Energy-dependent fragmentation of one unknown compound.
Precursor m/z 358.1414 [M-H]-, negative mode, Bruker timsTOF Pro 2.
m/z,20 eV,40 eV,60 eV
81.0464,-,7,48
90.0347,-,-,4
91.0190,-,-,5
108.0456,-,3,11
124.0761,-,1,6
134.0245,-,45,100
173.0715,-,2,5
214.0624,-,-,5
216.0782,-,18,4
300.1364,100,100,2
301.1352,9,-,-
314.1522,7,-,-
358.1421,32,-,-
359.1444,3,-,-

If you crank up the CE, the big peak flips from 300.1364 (C16H18N3O3-) to 134.0245 (C7H4NO2-).
{"fragments": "300.1364 C16H18N3O3-; 216.0782 C11H10N3O2-; 134.0245 C7H4NO2-; 108.0456 C6H6NO-; 81.0464 C4H5N2-", "formula": "C18H21N3O5", "smiles": "Cc1cc(C(=O)Nc2cccc(OCC(=O)O)c2)n(C2CCOCC2)n1"}
